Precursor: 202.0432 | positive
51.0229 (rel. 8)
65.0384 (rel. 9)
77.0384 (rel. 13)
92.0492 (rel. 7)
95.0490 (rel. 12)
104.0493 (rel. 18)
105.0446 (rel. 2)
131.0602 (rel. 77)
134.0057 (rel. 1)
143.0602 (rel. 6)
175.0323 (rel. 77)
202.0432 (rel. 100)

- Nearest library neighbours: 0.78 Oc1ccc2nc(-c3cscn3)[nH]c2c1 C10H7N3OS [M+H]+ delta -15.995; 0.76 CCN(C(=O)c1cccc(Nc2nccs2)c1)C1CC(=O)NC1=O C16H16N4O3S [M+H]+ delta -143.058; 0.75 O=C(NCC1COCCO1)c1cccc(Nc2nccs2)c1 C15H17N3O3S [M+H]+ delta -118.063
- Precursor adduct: [M+H]+
- What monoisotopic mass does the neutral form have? 201.0361
- Formulas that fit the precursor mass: C10H7N3S (-0.7 ppm), C5H10F2NO3P (-3.5 ppm), C7H5F2N3O2 (+4.7 ppm); 7 CHNOPSFCl formulas within 5 ppm
- Elemental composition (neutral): C10H7N3S
- Can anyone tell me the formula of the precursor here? C10H8N3S+
- Which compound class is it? Organoheterocyclic compounds > Benzimidazoles
- Elucidated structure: c1ccc2[nH]c(-c3cscn3)nc2c1
- Common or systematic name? thiabendazole
- Instrument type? Orbitrap ID-X, MSn scans merged into one pseudo-MS2
- CE: NCE 20/40/60 merged
